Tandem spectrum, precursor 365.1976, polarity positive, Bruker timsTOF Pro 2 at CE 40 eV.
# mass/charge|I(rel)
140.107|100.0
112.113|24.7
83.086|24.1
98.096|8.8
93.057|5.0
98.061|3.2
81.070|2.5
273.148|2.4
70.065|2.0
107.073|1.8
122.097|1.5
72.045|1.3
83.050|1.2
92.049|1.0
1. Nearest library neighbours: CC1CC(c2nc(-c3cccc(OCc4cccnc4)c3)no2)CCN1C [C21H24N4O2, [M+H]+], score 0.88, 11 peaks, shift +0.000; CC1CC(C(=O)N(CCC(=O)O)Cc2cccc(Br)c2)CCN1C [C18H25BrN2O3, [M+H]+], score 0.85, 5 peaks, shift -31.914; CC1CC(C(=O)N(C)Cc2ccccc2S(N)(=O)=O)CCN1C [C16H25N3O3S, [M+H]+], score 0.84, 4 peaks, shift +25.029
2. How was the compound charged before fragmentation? [M+H]+
3. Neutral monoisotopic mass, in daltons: 364.1899
4. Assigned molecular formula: C21H24N4O2
5. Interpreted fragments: 112.113 C7H14N+; 98.096 C6H12N+; 83.086 C6H11+
6. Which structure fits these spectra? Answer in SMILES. CC1CC(c2nc(-c3ccc(OCc4cccnc4)cc3)no2)CCN1C
